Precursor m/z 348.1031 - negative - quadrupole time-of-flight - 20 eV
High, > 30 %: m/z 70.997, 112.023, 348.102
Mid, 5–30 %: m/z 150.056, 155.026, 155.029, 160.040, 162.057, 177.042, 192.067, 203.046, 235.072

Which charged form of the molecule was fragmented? [M-H]-. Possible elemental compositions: C16H19N3O4S (+2.1 ppm), C14H16FN7OS (-5.0 ppm), C12H21FN5O2PS (-9.7 ppm); 86 CHNOPSFCl formulas within 10 ppm. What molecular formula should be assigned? C16H19N3O4S. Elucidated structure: O(CC(N)=O)c1ccc(CNC(=O)c2sc(C)nc2C)cc1OC. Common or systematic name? N-{[4-(carbamoylmethoxy)-3-methoxyphenyl]methyl}-2,4-dimethyl-1,3-thiazole-5-carboxamide.
